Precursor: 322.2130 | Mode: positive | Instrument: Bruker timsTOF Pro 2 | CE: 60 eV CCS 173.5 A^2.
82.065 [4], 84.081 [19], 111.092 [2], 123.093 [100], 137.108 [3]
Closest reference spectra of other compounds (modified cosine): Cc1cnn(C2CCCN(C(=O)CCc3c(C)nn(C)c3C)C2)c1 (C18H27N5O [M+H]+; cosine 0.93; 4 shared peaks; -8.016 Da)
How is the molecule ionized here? [M+H]+
MolecularFormula: C17H27N3O3
Main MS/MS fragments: 123.093 C7H11N2+, 84.081 C5H10N+, 82.065 C5H8N+
In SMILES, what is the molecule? C(CC(=O)N1CCCCC1CC(=O)OC)c1c(C)nn(C)c1C
What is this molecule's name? methyl 2-{1-[3-(1,3,5-trimethyl-1H-pyrazol-4-yl)propanoyl]piperidin-2-yl}acetate
